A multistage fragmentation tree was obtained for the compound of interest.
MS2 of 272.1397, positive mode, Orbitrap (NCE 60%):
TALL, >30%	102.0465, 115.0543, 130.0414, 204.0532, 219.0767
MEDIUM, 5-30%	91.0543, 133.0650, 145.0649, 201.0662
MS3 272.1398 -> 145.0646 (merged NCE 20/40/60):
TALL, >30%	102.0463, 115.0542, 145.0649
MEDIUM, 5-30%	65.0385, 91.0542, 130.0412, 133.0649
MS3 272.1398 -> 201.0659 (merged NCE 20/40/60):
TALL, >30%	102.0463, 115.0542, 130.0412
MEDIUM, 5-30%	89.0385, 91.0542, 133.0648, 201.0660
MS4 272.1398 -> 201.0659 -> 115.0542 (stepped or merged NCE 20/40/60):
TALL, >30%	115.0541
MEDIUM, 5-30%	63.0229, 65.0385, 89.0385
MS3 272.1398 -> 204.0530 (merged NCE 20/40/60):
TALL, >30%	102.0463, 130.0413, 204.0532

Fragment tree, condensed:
C15H18N3O2+ -(C4H9N)-> C11H9N2O2+
1. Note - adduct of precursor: [M+H]+
2. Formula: C15H17N3O2
3. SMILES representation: COc1ccccc1-c1cc(C(=O)N2CC(C)C2)[nH]n1
